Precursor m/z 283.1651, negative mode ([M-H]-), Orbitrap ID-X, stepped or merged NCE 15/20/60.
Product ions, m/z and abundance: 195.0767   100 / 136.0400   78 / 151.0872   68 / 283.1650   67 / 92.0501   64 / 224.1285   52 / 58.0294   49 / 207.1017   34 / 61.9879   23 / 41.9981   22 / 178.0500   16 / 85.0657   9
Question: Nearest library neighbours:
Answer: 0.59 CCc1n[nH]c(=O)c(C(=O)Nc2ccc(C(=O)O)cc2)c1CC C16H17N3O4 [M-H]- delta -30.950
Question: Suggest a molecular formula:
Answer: C14H24N2O4
Question: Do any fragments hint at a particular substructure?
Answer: 41.9981 = cyanate
Question: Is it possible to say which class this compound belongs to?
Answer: Carboxylic acids and derivatives / Amino acids, peptides, and analogues
Question: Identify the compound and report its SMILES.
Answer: C(=O)(O)C1=CC(OC(CC)CC)C(NC(C)=O)C(N)C1
Question: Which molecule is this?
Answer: Oseltamivir acid
